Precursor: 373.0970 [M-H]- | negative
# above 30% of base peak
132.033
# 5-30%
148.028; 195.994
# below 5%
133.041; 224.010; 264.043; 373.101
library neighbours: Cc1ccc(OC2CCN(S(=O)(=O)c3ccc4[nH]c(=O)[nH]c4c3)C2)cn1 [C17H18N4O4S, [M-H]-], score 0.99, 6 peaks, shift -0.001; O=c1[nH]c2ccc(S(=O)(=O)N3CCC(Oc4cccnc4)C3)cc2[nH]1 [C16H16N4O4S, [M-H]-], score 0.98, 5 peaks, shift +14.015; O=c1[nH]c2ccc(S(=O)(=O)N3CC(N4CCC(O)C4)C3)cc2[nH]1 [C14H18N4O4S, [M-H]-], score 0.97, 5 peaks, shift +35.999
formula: C17H18N4O4S
fragments: 195.994 C7H4N2O3S-, 132.033 C7H4N2O-
smiles: c1(=O)[nH]c2ccc(S(=O)(=O)N3CCC(Oc4cccnc4C)C3)cc2[nH]1
instrument: Bruker timsTOF Pro 2
collision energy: 40 eV
ccs: 183.4
